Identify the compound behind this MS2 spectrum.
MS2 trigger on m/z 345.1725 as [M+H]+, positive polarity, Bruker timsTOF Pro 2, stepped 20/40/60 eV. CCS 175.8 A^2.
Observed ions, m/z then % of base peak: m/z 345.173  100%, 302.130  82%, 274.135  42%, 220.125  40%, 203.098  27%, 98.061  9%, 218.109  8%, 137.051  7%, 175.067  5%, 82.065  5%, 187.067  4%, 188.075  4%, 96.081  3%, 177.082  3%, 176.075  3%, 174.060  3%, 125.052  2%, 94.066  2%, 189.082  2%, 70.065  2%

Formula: C18H21FN4O2. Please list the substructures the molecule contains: amide, lactam, benzene ring, piperidine, imidazole, aryl fluoride. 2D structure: CN1CC(C(=O)N2CCC(c3nc4c(F)cccc4[nH]3)CC2)CC1=O.
